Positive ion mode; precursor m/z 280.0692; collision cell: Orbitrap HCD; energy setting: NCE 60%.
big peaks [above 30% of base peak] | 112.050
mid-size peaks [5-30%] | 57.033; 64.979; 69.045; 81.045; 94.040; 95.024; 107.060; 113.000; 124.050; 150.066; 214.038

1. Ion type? [M+H]+
2. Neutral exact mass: 279.0620
3. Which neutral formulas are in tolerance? C8H14N3O6P (-0.4 ppm), C9H14ClN3O5 (-1.0 ppm), C10H18ClN3S2 (-4.1 ppm), C9H15FN3O2PS (+4.5 ppm); 16 CHNOPSFCl formulas within 5 ppm
4. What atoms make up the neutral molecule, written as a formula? C8H14N3O6P
5. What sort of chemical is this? Pyrimidines and pyrimidine derivatives
6. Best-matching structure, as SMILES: Nc1ccn(CC(CO)OCP(=O)(O)O)c(=O)n1
7. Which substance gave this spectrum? Cidofovir
